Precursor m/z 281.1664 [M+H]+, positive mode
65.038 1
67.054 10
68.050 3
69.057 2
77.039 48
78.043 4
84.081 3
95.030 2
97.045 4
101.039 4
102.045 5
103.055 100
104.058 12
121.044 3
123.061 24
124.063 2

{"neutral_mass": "280.1587", "formula": "C15H21FN2O2", "diagnostic_ions": "77.039 = phenyl", "smiles": "COC1CC(CNC(=O)NC(C)c2ccc(F)cc2)C1", "instrument": "Bruker timsTOF Pro 2", "collision_energy": "60 eV", "ccs": "162.7"}
